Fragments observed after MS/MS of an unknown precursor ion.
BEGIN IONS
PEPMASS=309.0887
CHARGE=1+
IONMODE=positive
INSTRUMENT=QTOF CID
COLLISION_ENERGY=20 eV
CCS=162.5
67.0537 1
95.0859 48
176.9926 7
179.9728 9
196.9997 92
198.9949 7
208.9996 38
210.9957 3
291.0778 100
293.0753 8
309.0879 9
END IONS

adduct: [M+H]+
neutral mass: 308.0806
fragments: 291.0778 C12H14F3N2OS+; 208.9996 C6H4F3N2OS+; 196.9997 C5H4F3N2OS+; 179.9728 C5HF3NOS+; 95.0859 C7H11+
formula: C12H15F3N2O2S
rdbe: 5
smiles: O=C(NCC1CCCCC1O)c1ncsc1C(F)(F)F
